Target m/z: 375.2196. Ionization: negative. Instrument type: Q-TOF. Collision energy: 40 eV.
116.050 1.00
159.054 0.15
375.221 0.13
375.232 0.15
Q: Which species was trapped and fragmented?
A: [M-H]-
Q: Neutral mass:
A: 376.2263
Q: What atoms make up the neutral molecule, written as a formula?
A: C23H28N4O
Q: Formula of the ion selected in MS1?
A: C23H27N4O-
Q: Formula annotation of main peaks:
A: 116.050 C8H6N-
Q: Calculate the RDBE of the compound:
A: 12
Q: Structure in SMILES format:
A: Cc1cccc(N2CCN(CCCNC(=O)c3cc4ccccc4[nH]3)CC2)c1
